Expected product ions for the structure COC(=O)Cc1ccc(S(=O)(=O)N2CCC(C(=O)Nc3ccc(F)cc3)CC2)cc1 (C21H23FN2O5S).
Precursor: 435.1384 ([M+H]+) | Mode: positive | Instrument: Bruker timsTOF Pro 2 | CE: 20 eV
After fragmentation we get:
Peak;mz;Int.;annotation
1;296.0956;100;C14H18NO4S+
2;324.0905;95;C15H18NO5S+
3;435.1379;25;C21H24FN2O5S+
4;242.0489;18;
5;326.0893;9;
6;298.0932;8;
7;213.0224;4;
Collision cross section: 199.6
